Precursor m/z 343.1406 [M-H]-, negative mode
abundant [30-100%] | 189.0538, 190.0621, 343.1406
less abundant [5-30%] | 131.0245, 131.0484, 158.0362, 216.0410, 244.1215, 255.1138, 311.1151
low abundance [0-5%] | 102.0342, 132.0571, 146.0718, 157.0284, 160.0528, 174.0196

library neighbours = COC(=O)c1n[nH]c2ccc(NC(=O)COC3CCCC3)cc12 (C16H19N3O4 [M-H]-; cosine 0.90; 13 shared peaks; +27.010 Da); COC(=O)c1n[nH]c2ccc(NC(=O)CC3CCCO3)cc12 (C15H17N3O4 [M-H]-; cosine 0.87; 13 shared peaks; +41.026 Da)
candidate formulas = C15H28ClF2O2P (-1.4 ppm), C17H20N4O4 (-1.7 ppm), C14H21FN4O5 (-5.0 ppm), C11H26FN4O3PS (+9.2 ppm), C12H26FN2O6P (-9.8 ppm); 62 CHNOPSFCl formulas within 10 ppm
formula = C17H20N4O4
smiles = C(C(=O)Nc1ccc2[nH]nc(C(=O)OC)c2c1)N1CCCCCC1=O
name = methyl 5-[2-(2-oxoazepan-1-yl)acetamido]-1H-indazole-3-carboxylate
instrument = Bruker timsTOF Pro 2
collision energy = 40 eV
ccs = 260.7
